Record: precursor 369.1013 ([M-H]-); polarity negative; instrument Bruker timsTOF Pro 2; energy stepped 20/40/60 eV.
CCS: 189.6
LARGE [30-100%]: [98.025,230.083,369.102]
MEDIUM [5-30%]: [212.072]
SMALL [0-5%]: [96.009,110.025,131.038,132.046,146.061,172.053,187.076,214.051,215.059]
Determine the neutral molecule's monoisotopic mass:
370.1084
Ion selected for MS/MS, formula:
C20H18ClN2O3-
Fragment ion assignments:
230.083 C13H12NO3-, 212.072 C13H10NO2-, 98.025 C4H4NO2-
How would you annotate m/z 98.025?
C4H4NO2-
Q: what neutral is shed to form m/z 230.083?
C7H6ClN
Composition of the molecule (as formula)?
C20H19ClN2O3
Unsaturation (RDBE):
12
What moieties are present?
amide, lactam, phenol, benzene ring, aryl chloride
Candidate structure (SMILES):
O=C(C1CC(=O)N(c2ccccc2Cl)C1)N1CCc2c(O)cccc2C1
Record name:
1-(2-chlorophenyl)-4-(5-hydroxy-1,2,3,4-tetrahydroisoquinoline-2-carbonyl)pyrrolidin-2-one
